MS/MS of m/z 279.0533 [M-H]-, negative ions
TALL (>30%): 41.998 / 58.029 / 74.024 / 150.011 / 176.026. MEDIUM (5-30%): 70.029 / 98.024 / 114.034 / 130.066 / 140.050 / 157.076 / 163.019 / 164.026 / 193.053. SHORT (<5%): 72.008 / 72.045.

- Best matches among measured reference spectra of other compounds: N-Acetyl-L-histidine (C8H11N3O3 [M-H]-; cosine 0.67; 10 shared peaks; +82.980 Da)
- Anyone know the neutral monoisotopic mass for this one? 280.0615
- Candidate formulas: C7H13F4N2O3P (+2.1 ppm), C13H13ClN2O3 (-3.2 ppm), C8H10F2N4O5 (-4.8 ppm); 22 CHNOPSFCl formulas within 5 ppm
- Anyone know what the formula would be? C13H13ClN2O3
- Write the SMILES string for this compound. CC(=O)NC(Cc1c[nH]c2c(Cl)cccc12)C(=O)O
- Instrument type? Orbitrap ID-X
- Collision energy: 60% (normalized)
